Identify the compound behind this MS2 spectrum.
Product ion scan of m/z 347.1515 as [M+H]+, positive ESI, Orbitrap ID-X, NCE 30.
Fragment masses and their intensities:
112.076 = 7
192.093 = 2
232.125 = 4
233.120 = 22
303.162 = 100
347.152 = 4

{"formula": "C17H19FN4O3", "smiles": "CC(C)(C(=O)O)C(=O)N1CCn2c(Cc3ccccc3F)nnc2C1"}
